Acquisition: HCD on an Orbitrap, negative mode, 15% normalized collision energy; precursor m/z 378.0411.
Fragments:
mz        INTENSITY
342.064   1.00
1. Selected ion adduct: [M+Cl]-
2. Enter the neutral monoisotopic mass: 343.0712
3. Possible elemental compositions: C15H18FNO3S2 (+1.4 ppm), C10H11ClFN9O2 (+2.5 ppm), C10H19ClFN5OS2 (+3.9 ppm); 46 CHNOPSFCl formulas within 5 ppm
4. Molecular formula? C15H18FNO3S2
5. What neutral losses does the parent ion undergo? ClH (hydrogen chloride) to 342.064
6. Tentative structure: CC(O)(CNS(=O)(=O)Cc1cccc(F)c1)Cc1ccsc1
